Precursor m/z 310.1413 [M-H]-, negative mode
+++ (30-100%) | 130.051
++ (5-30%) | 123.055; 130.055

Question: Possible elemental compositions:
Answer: C10H17F4N7 (+1.3 ppm), C14H21N3O5 (+1.5 ppm), C11H22FN3O6 (-2.2 ppm), C12H26FN3OS2 (-5.0 ppm), C18H21N3S (+9.5 ppm); 27 CHNOPSFCl formulas within 10 ppm
Question: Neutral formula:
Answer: C14H21N3O5
Question: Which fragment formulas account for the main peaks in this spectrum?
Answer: 130.051 C5H8NO3-; 123.055 C6H7N2O-
Question: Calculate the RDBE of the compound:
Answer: 6
Question: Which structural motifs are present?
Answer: carboxylic acid; amide; morpholine
Question: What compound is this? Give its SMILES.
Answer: CC(C)(C)c1noc(CCC(=O)N2CCOC(C(=O)O)C2)n1
Question: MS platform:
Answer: Bruker timsTOF Pro 2
Question: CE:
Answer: 60 eV
Question: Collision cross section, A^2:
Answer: 183.1
